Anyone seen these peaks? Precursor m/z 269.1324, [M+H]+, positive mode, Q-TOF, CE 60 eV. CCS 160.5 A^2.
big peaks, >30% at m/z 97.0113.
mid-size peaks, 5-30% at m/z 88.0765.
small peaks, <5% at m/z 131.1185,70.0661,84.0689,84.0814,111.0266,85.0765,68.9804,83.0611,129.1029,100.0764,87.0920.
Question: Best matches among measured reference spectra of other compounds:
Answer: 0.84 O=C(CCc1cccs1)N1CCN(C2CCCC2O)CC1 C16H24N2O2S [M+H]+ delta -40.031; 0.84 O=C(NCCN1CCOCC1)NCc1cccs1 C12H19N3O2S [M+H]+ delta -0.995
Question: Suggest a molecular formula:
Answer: C13H20N2O2S
Question: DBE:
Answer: 5
Question: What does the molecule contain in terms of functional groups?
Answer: amide; alcohol; tertiary amine; piperazine; thiophene
Question: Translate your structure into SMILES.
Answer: O=C(CCc1cccs1)N1CCN(CCO)CC1
